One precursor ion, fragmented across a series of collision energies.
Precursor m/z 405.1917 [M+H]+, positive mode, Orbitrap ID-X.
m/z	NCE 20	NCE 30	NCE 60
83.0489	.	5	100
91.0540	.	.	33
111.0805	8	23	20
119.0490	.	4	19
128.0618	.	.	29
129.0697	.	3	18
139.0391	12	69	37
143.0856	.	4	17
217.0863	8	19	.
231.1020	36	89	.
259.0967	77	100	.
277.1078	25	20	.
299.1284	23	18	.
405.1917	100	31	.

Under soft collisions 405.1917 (C22H29O7+) leads; under hard collisions 83.0489 (C5H7O+) leads.
Question: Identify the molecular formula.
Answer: C22H28O7
Question: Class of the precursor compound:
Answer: Organoheterocyclic compounds > Furofurans
Question: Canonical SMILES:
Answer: COc1cc(=O)oc(C=CC=CC=CC2OC3OC(C)C(C)(O)C3(C)C2O)c1C
Question: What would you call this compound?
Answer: Asteltoxin C
Question: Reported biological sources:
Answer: Pochonia bulbillosa
